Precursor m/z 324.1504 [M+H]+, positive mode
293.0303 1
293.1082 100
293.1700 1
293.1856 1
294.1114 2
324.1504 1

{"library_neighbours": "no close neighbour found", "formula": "C19H18FN3O", "smiles": "CNCc1ccc(-c2[nH]c3cc(F)cc4c3c2CCNC4=O)cc1", "name": "Rucaparib", "instrument": "Orbitrap ID-X", "collision_energy": "NCE 15%"}
